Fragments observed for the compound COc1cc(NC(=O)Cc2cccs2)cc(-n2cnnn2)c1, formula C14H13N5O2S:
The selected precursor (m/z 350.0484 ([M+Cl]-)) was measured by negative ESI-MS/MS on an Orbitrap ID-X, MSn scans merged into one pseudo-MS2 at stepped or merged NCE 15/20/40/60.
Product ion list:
strong (>30%): 147.0438 162.0672 188.0464 314.0715 [C14H12N5O2S-]
medium (5-30%): 97.0117 [C5H5S-] 173.0231 174.0308 271.0418
